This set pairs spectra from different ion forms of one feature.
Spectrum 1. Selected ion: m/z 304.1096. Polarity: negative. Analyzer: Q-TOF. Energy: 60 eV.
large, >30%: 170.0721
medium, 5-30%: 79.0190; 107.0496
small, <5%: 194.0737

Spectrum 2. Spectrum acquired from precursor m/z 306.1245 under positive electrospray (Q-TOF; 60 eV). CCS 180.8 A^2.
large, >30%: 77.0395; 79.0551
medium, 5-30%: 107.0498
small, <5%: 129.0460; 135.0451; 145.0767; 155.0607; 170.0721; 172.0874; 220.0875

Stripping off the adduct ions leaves 305.1169 from 304.1096 as [M-H]-, 305.1172 from 306.1245 as [M+H]+.
Formula	C18H15N3O2
Fragments	from the [M-H]- precursor, 170.0721 C10H8N3-, 107.0496 C7H7O-, 79.0190 C5H3O-
Smiles	O=C(Nc1ccc(-c2ncccn2)cc1)c1ccoc1C1CC1
Name	2-cyclopropyl-N-[4-(pyrimidin-2-yl)phenyl]furan-3-carboxamide
